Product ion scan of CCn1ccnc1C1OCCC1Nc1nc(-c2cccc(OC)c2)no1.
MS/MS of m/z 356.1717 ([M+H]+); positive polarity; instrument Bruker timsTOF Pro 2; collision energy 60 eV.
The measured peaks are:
MAJOR, >30% | 77.040,92.027,107.050,108.059,109.077,119.061,160.051,162.067
CCS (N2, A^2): 185.1
